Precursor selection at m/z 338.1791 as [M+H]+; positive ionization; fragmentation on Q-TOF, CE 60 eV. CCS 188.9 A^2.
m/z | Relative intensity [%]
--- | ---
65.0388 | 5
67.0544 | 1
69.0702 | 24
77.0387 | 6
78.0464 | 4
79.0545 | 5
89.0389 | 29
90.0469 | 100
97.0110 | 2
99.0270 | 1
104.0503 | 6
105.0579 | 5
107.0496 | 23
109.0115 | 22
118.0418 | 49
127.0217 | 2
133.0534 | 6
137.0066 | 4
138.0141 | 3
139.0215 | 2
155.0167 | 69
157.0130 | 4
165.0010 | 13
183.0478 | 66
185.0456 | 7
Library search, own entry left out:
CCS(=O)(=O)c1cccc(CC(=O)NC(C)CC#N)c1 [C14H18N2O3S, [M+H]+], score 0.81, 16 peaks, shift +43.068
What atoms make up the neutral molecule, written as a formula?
C18H27NO3S
Fragmentation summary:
183.0478 C9H11O2S+, 155.0167 C7H7O2S+, 118.0418 C8H6O+, 90.0469 C7H6+, 89.0389 C7H5+
Structural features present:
amide; sulfone; benzene ring
Inferred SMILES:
CCS(=O)(=O)c1cccc(CC(=O)NC2CC(C)CC(C)C2)c1
